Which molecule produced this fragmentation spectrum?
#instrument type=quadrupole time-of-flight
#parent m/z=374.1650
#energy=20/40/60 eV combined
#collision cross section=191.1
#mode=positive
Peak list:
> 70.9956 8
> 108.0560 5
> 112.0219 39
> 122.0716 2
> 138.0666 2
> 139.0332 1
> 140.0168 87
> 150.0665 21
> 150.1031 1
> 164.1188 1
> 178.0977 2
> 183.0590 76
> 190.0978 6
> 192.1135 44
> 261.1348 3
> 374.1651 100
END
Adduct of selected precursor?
[M+H]+
Calculate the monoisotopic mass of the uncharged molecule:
373.1572
Can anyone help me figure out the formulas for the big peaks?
192.1135 C10H14N3O+, 183.0590 C8H11N2OS+, 140.0168 C6H6NOS+
Which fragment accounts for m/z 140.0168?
C6H6NOS+
The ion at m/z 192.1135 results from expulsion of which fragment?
C8H10N2OS
Proposed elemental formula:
C18H23N5O2S
What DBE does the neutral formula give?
10
Moieties:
amide, aniline nitrogen, morpholine, pyrrolidine, thiazole, pyrimidine
Propose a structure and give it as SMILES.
C1C(c2ccnc(N3CCCC3)n2)OCCN1C(=O)c1sc(C)nc1C
Record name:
4-(2,4-dimethyl-1,3-thiazole-5-carbonyl)-2-[2-(pyrrolidin-1-yl)pyrimidin-4-yl]morpholine
